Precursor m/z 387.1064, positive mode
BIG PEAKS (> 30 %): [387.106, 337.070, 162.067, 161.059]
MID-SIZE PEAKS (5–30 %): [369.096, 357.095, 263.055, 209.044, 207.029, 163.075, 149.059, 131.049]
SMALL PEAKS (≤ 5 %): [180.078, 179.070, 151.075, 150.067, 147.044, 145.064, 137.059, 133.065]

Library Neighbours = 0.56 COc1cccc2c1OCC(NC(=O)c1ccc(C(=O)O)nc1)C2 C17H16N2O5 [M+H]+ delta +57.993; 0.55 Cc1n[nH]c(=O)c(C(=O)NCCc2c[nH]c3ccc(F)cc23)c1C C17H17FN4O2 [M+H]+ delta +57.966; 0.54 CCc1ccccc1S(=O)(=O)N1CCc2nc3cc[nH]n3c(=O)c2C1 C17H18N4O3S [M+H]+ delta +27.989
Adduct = [M+H]+
Formula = C20H18O8
Smiles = COc1cc(C2Oc3c(OC)cc4ccc(=O)oc4c3OC2CO)ccc1O
Name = Cleomiscosin A
Instrument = Orbitrap ID-X
Collision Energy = NCE 20
